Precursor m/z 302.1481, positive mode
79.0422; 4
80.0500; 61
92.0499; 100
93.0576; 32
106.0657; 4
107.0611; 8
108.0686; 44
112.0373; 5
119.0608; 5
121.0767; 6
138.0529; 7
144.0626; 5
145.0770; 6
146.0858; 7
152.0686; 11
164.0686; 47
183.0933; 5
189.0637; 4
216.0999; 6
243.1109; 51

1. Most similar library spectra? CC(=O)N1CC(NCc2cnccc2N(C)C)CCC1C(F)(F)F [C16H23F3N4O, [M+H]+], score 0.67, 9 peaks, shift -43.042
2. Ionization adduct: [M+H]+
3. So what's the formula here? C14H18F3N3O
4. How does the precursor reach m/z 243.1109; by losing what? C2H5NO
5. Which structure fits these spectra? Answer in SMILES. CC(=O)NC1CCC(C(F)(F)F)N(Cc2ccncc2)C1
6. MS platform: Bruker timsTOF Pro 2
7. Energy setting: 40 eV
8. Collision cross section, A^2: 166.8
